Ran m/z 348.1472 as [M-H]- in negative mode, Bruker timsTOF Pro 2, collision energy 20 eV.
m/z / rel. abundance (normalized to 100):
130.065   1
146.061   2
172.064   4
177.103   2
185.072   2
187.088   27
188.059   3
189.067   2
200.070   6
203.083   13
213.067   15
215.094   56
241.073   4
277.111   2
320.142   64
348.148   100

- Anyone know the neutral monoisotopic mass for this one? 349.1539
- Precursor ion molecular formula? C19H18N5O2-
- Peak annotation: 241.073 C12H9N4O2-, 215.094 C11H11N4O-, 203.083 C11H11N2O2-, 187.088 C11H11N2O-
- Suggest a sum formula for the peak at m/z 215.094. C11H11N4O-
- Which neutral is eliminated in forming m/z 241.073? C7H9N
- What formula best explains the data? C19H19N5O2
- Number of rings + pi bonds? 13
- Moieties: amide; benzene ring
- Annotation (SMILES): Cc1ccc(NC(=O)CN(C)C(=O)c2cccc(-n3ccnn3)c2)cc1
